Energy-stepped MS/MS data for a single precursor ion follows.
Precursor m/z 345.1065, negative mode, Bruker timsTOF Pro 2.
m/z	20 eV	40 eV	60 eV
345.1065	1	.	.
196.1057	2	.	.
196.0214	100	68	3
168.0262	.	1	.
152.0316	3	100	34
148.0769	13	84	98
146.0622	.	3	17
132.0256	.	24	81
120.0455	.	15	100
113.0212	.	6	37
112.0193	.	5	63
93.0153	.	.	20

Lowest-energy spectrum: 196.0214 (C9H4F2NO2-) on top. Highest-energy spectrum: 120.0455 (C7H6NO-) on top.
1. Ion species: [M-H]-
2. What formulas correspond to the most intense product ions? 196.0214 C9H4F2NO2-; 152.0316 C8H4F2N-; 148.0769 C9H10NO-; 132.0256 C8H3FN-; 120.0455 C7H6NO-; 113.0212 C6H3F2-; 112.0193 C8H2N-
3. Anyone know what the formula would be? C18H16F2N2O3
4. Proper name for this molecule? 3,5-difluoro-N-[2-(8-hydroxy-1,2,3,4-tetrahydroquinolin-1-yl)-2-oxoethyl]benzamide
5. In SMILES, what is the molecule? O=C(NCC(=O)N1CCCc2cccc(O)c21)c1cc(F)cc(F)c1
